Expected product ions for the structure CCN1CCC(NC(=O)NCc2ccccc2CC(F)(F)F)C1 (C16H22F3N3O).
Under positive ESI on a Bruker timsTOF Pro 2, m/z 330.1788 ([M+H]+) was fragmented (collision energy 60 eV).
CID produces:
68.0494	9	C4H6N+
70.0652	42	C4H8N+
85.0395	5	C3H5N2O+
96.0812	13	C6H10N+
98.0967	100	C6H12N+
113.0711	6	C5H9N2O+
115.1228	7	C6H15N2+
123.0606	4	C8H8F+
133.0452	100	C9H6F+
141.1026	8	C7H13N2O+
153.0513	38	C9H7F2+
173.0577	11	C9H8F3+
